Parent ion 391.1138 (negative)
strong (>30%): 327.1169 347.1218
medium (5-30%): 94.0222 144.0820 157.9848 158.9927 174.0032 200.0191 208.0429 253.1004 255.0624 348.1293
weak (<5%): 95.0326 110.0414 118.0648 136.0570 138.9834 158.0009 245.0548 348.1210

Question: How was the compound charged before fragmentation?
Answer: [M-H]-
Question: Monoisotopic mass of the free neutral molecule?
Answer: 392.1206
Question: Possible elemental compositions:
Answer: C9H17ClF4N10O (-0.2 ppm), C19H21FN2O4S (+1.2 ppm), C18H24Cl2F2N2O (-5.9 ppm), C14H19F3N6O2S (-8.0 ppm); 161 CHNOPSFCl formulas within 10 ppm
Question: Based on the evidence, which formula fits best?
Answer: C19H21FN2O4S
Question: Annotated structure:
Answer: O=C(O)c1ccc(S(=O)(=O)NC2CCN(Cc3ccccc3)CC2)cc1F
Question: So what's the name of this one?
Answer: 4-[(1-benzylpiperidin-4-yl)sulfamoyl]-2-fluorobenzoic acid
Question: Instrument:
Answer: Bruker timsTOF Pro 2
Question: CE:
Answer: 40 eV
Question: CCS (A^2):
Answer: 214.7
